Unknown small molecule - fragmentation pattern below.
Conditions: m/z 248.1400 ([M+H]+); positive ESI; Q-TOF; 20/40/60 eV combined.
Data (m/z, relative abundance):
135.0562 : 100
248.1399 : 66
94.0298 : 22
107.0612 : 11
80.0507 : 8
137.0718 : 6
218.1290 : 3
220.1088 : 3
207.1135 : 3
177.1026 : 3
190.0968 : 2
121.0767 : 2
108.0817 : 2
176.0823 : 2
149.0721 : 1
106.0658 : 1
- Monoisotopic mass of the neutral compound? 247.1321
- Give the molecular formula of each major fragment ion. 137.0718 C7H9N2O+; 135.0562 C7H7N2O+; 107.0612 C6H7N2+; 94.0298 C5H4NO+; 80.0507 C5H6N+
- Loss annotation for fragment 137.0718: C6H9NO
- What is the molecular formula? C13H17N3O2
- Anyone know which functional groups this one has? amide; pyrimidine
- Proposed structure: Cc1ncc(C(=O)N(C2CC2)C2COC2)c(C)n1
